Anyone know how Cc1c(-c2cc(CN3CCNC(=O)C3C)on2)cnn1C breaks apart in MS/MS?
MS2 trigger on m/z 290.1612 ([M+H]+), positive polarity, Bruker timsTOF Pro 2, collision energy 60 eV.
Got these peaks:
**over 30%** 99.0924, 122.0723, 148.0877
**5 to 30%** 70.0657, 80.0498, 82.0657, 94.0662, 95.0612, 97.0770, 104.0504, 106.0533, 121.0773, 133.0644, 134.0715, 162.1042, 175.0985
